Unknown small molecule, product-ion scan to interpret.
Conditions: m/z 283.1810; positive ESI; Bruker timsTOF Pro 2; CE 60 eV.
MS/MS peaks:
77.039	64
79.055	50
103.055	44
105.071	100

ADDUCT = [M+H]+
NEUTRAL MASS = 282.1732
PRECURSOR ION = C18H23N2O+
FRAGMENTS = 105.071 C8H9+, 79.055 C6H7+, 77.039 C6H5+
DIAGNOSTIC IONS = 77.039 = phenyl
FORMULA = C18H22N2O
RDBE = 9
GROUPS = urea; benzene ring
SMILES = c1(C(C)N(C)C(=O)NCCc2ccccc2)ccccc1
